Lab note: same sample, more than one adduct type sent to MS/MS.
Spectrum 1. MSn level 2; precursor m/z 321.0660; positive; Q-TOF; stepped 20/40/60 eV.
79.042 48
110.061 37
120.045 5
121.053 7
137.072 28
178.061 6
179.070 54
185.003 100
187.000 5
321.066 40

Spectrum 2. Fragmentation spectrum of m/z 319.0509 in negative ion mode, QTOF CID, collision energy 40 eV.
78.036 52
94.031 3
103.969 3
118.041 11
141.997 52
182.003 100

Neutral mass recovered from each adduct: 320.0587 from 321.0660 as [M+H]+, 320.0582 from 319.0509 as [M-H]-.
{"formula": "C13H12N4O4S", "fragments": "from the [M-H]- precursor, 182.003 C6H4N3O2S-, 141.997 C5H4NO2S-, 118.041 C6H4N3-, 78.036 C5H4N-", "smiles": "Cc1cc(-c2nnc(NS(=O)(=O)c3cccnc3)o2)c(C)o1", "name": "N-[5-(2,5-dimethylfuran-3-yl)-1,3,4-oxadiazol-2-yl]pyridine-3-sulfonamide"}
